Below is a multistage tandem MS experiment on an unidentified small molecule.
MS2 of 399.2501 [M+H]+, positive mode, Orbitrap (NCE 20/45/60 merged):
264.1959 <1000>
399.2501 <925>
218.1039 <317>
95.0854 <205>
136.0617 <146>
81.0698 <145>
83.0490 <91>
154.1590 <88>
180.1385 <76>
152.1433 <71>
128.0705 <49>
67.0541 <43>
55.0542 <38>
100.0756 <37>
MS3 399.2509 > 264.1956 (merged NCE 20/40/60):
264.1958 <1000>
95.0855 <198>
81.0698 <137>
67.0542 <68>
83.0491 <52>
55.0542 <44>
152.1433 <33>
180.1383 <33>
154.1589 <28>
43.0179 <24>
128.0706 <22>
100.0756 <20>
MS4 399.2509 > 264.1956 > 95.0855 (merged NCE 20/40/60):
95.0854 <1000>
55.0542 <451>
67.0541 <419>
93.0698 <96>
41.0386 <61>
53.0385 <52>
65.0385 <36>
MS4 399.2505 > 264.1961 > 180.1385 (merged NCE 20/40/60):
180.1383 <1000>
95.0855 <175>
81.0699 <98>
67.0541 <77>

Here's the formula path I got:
C21H31N6O2+ -(C5H5N5)-> C16H26NO2+ -(C9H15NO2)-> C7H11+
C21H31N6O2+ -(C5H5N5)-> C16H26NO2+ -(C5H8O)-> C11H18NO+
1. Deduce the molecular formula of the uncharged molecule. C21H30N6O2
2. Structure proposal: Nc1ncnc2c1ncn2CC1CCC(C(=O)N2CCCC3(CCCCC3)C2)O1
3. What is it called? rac-9-{[(2R,5S)-5-{2-azaspiro[5.5]undecane-2-carbonyl}oxolan-2-yl]methyl}-9H-purin-6-amine
